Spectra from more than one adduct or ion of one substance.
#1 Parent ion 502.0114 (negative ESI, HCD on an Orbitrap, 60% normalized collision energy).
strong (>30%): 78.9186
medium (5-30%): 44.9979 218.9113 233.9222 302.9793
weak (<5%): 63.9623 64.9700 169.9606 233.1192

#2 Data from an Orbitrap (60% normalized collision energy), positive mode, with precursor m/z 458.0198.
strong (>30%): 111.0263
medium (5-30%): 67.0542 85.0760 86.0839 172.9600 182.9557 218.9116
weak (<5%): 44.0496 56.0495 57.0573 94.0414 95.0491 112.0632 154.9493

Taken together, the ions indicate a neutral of 457.0132 from 502.0114 as [M+HCOO]-, 457.0125 from 458.0198 as [M+H]+.
formula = C17H20BrN3O3S2
fragments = from the [M+H]+ precursor, 218.9116 C6H4BrO2S+, 111.0263 C6H7S+, 86.0839 C4H10N2+, 85.0760 C4H9N2+, 56.0495 C3H6N+
smiles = CC(NC(=O)N1CCN(S(=O)(=O)c2cccc(Br)c2)CC1)c1cccs1
